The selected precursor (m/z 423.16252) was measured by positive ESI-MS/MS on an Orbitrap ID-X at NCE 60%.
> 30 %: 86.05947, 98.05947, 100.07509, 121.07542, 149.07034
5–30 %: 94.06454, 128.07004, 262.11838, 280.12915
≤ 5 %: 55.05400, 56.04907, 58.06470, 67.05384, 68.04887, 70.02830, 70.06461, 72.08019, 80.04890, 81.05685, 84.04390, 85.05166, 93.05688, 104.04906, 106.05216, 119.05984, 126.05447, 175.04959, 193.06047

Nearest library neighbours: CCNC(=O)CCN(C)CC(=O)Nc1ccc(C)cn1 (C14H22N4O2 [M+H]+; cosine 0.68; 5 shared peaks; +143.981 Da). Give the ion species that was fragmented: [M+H]+. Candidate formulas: C28H23ClN2 (+0.6 ppm), C12H29Cl2FN8OS (+1.5 ppm), C18H23F5N4S (-2.6 ppm), C20H21F3N4O3 (-3.2 ppm), C16H27ClN4O7 (-3.8 ppm); 96 CHNOPSFCl formulas within 5 ppm. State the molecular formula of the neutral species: C20H21F3N4O3. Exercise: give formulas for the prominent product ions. 149.07034 C8H9N2O+; 121.07542 C7H9N2+; 100.07509 C5H10NO+; 98.05947 C5H8NO+; 86.05947 C4H8NO+. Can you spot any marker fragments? 100.07509 = methylene-morpholinium. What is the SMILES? O=C(Cn1nc(C(=O)N2CCOCC2)cc1C1CC1)Nc1cccc(C(F)(F)F)c1.
